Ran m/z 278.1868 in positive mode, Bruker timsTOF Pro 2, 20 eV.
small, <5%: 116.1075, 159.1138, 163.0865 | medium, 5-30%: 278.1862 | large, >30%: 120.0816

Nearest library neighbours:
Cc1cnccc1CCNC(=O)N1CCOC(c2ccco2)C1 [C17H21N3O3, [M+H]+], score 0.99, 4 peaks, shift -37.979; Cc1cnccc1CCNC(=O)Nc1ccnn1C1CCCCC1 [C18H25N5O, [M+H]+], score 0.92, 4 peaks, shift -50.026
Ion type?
[M+H]+
What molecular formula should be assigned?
C15H23N3O2
Top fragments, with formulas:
159.1138 C7H15N2O2+; 120.0816 C8H10N+; 116.1075 C6H14NO+
SMILES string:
CCC1CN(C(=O)NCCc2ccncc2C)CCO1
